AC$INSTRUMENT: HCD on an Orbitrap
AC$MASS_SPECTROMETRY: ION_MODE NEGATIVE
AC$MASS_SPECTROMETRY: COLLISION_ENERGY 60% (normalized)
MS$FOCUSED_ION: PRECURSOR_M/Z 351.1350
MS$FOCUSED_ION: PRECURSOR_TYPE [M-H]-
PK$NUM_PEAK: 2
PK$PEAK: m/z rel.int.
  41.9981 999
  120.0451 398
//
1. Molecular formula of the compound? C20H20N2O4
2. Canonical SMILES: O=C(O)c1cccc(C(=O)Nc2cccc(C(=O)N3CCCCC3)c2)c1
